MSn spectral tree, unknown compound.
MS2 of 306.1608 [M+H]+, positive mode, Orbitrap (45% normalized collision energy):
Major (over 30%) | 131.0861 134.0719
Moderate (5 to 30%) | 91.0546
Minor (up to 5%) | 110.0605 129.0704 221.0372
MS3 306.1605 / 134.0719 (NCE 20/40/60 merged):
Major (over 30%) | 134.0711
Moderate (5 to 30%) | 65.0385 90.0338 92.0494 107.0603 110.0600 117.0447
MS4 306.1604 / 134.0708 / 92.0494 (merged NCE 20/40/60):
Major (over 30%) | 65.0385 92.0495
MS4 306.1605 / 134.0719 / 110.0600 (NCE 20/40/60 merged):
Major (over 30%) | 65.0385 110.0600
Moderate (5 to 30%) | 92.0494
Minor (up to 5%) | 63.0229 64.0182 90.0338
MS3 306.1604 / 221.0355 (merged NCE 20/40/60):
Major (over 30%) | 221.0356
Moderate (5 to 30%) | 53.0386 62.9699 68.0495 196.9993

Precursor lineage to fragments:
C19H20N3O+, minus C12H12O gives C7H8N3+, minus CH2N2 gives C6H6N+
1. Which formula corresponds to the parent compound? C19H19N3O
2. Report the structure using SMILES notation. Cc1cccnc1-c1noc(CC2CCCc3ccccc32)n1
